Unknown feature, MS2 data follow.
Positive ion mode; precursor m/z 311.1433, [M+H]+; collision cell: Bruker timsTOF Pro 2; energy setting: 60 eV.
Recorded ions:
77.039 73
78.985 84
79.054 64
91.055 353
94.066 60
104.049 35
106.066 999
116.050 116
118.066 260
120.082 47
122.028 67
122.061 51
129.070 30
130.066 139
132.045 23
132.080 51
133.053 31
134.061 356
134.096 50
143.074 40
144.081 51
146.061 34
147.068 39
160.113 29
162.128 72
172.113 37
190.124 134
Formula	C15H22N2O3S
Smiles	CN(CC(=O)N1CCCCCc2ccccc21)S(C)(=O)=O
